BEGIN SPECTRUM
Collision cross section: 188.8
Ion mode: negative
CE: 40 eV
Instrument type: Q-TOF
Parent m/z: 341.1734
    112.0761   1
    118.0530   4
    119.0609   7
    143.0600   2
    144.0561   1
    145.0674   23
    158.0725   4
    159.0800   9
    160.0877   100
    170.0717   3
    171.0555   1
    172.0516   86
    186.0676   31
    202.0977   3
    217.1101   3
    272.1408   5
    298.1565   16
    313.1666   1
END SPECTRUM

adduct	[M-H]-
candidate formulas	C17H22N6O2 (+0.7 ppm), C12H22F4N6O (+4.5 ppm), C14H28F2N2O3S (+5.3 ppm), C13H28ClFN4O3 (-7.9 ppm); 45 CHNOPSFCl formulas within 10 ppm
formula	C17H22N6O2
fragments	158.0725 C9H8N3-
rdbe	10
smiles	Cc1ccc(NC(=O)CN2CCCCCC2=O)cc1-n1nnnc1C
name	N-[4-methyl-3-(5-methyl-1H-1,2,3,4-tetrazol-1-yl)phenyl]-2-(2-oxoazepan-1-yl)acetamide
